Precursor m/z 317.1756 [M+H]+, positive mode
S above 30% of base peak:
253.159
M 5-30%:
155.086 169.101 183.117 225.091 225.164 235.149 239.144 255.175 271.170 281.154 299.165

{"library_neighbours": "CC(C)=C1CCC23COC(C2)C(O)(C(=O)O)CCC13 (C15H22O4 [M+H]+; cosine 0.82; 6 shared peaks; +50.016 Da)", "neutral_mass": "316.1675", "formula": "C19H24O4", "precursor_ion": "C19H25O4+", "neutral_losses": "CH2O2 (formic acid (or H2O + CO)) to 271.170", "groups": "lactone; alcohol", "smiles": "C(=C)C1(C)C=C2C(=O)OC(=O)C3=C(CCCC3(C)C)C2(O)CC1", "instrument": "Orbitrap ID-X", "collision_energy": "NCE 30%"}
